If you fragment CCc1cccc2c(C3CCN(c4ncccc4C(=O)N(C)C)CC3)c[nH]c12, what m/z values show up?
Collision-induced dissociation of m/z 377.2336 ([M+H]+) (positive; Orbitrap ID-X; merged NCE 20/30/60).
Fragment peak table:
high at m/z 133.0762 [C8H9N2+] / 155.0731 [C11H9N+] / 161.0710 [C9H9N2O+] / 184.1123 [C13H14N+] / 187.0867 [C11H11N2O+] / 210.1280 [C15H16N+] / 332.1760 [C21H22N3O+] / 377.2337 [C23H29N4O+].
